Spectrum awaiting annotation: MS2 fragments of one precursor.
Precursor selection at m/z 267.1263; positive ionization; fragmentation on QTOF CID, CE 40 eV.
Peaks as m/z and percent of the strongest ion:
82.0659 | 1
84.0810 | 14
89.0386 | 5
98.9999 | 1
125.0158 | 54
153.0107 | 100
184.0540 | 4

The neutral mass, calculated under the [M+H]+ assumption, is 267.1263 - 1.0073 = 266.1190 Da.
Accurate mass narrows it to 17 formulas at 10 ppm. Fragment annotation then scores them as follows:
C14H19ClN2O +1.6 ppm, 100%
C13H19N2O2P +2.3 ppm, 100%
C12H18N4OS -4.2 ppm, 100%
C12H15FN4O2 +4.2 ppm, 98%
No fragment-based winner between C14H19ClN2O and C13H19N2O2P; C14H19ClN2O is assigned (+1.6 ppm, RDBE 6).
So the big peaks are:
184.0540 C9H11ClNO+, loss of C5H9N
153.0107 C8H6ClO+, loss of C6H14N2
125.0158 C7H6Cl+, loss of C7H14N2O; chlorobenzyl
89.0386 C7H5+, loss of C7H15ClN2O
84.0810 C5H10N+, loss of C9H10ClNO; tetrahydropyridinium (piperidine type)
Substructures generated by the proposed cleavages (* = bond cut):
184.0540 *N(C)C(=O)c1ccc(Cl)c(C)c1
153.0107 *C(=O)c1ccc(Cl)c(C)c1
125.0158 *c1ccc(Cl)c(C)c1
89.0386 *c1ccc(*)c(C)c1
Pretty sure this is Cc1cc(C(=O)N(C)C2CCNCC2)ccc1Cl - formula checks out as C14H19ClN2O.
